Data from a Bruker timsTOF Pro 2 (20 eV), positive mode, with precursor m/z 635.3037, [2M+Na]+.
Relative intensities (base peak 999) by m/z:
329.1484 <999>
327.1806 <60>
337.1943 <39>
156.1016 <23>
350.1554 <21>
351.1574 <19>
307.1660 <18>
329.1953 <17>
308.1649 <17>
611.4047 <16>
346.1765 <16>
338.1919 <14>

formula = C16H22N2O4
smiles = c1(CNC(=O)N2CC(OC)CCC2C)cccc(C(=O)O)c1
